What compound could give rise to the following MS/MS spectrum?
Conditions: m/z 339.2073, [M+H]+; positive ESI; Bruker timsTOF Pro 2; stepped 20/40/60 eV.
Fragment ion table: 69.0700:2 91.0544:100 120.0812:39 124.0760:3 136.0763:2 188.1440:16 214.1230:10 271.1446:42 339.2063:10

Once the [M+H]+ adduct is accounted for, M = 339.2073 - 1.0073 = 338.2000 Da.
Formula: C21H26N2O2, +1.8 ppm, RDBE 10 (one of 29 candidates at 10 ppm).
Peak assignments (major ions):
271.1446 C16H19N2O2+, loss of C5H8
214.1230 C14H16NO+, loss of C7H11NO
188.1440 C13H18N+, loss of C8H9NO2
124.0760 C7H10NO+, loss of C14H17NO
120.0812 C8H10N+, loss of C13H17NO2
91.0544 C7H7+, loss of C14H20N2O2; benzyl/tropylium
The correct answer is 2-[benzyl(1-cyclopropylethyl)amino]-N-(2-methoxyphenyl)acetamide, C21H26N2O2, SMILES COc1ccccc1NC(=O)CN(Cc1ccccc1)C(C)C1CC1.
